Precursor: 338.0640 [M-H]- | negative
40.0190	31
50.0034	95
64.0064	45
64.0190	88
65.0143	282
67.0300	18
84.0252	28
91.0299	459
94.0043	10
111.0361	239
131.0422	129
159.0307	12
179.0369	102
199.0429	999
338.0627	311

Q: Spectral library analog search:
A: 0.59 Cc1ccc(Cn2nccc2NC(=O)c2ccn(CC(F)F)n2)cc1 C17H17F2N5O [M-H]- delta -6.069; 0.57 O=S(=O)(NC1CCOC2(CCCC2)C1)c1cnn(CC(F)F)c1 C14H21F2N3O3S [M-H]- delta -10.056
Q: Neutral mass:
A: 339.0714
Q: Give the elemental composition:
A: C12H11F2N7OS
Q: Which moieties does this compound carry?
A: amide, pyrazole
Q: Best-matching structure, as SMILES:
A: Cn1cc(-c2nsc(NC(=O)c3ccn(CC(F)F)n3)n2)cn1
Q: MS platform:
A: Orbitrap ID-X, MSn scans merged into one pseudo-MS2
Q: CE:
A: merged NCE 20/40/45/60
